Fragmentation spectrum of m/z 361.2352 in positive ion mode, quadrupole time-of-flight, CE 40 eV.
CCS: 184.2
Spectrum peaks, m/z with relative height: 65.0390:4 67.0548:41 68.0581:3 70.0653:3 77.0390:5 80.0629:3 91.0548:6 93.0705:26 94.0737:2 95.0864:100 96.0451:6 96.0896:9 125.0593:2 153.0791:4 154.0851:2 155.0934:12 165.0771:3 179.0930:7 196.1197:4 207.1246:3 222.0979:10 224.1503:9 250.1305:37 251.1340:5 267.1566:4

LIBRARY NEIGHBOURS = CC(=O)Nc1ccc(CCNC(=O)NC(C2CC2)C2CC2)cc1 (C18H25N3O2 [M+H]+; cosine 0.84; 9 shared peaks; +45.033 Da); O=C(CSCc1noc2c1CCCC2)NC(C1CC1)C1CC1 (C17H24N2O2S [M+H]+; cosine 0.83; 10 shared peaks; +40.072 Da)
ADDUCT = [M+H]+
CANDIDATE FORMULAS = C13H31F3N6S (-1.0 ppm), C18H28N6O2 (+1.5 ppm), C17H32F4O3 (-2.3 ppm), C13H28F4N6O (+5.1 ppm); 30 CHNOPSFCl formulas within 10 ppm
FORMULA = C18H28N6O2
FRAGMENTS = 250.1305 C11H16N5O2+; 155.0934 C6H11N4O+; 95.0864 C7H11+; 93.0705 C7H9+; 67.0548 C5H7+
RDBE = 8
SMILES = C1CC(N(C)Cc2cc(=O)[nH]c(N)n2)CN1C(=O)NC(C1CC1)C1CC1
